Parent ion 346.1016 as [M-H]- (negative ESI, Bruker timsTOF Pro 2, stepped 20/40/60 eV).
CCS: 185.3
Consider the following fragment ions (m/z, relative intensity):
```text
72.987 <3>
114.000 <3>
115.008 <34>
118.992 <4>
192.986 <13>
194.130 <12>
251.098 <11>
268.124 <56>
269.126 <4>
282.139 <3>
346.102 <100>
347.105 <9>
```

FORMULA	C12H21N5O3S2
SMILES	CS(=O)(=O)Nc1nnc(NC(=O)C2CCCCCCC2N)s1
